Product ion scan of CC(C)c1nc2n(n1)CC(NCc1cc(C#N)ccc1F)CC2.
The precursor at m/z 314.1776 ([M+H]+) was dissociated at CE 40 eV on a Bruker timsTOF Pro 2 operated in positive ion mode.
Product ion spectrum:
big peaks (30-100%): [134.0409 [C8H5FN+] 138.1035 [C7H12N3+] 164.1190 [C9H14N3+] 189.0832 [C11H10FN2+]]
mid-size peaks (5-30%): [122.0721 [C6H8N3+] 123.0797 [C6H9N3+] 126.1034 [C6H12N3+] 148.0880 [C8H10N3+] 149.0953 [C8H11N3+] 162.1038 [C9H12N3+] 203.0989 [C12H12FN2+] 314.1786 [C17H21FN5+]]
small peaks (0-5%): [125.0956 [C6H11N3+] 152.1188 [C8H14N3+] 162.0720 [C10H9FN+] 166.1347 [C9H16N3+]]
